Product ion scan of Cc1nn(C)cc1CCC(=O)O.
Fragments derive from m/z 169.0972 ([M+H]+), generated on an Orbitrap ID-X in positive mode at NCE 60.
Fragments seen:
41.0385 -- 22; 42.0338 -- 198; 56.0493 -- 22; 68.0493 -- 672; 69.0572 -- 60; 80.0494 -- 20; 82.0650 -- 57; 95.0236 -- 74; 109.0760 -- 999; 113.0343 -- 39
